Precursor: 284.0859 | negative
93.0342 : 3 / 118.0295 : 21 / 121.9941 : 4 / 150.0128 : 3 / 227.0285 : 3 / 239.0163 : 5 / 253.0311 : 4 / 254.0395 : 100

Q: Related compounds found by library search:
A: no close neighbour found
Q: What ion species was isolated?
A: [M-H]-
Q: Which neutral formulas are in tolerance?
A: C7H19N5O3S2 (+0.9 ppm), C15H15N3OS (-1.4 ppm), C12H13F2N3O3 (+2.4 ppm); 14 CHNOPSFCl formulas within 5 ppm
Q: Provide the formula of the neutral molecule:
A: C15H15N3OS
Q: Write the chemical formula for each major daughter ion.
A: 254.0395 C13H8N3OS-, 253.0311 C13H7N3OS-
Q: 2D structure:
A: COc1ccc(C(C)Nc2ncnc3sccc23)cc1
Q: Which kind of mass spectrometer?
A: Orbitrap ID-X
Q: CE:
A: 60% (normalized)
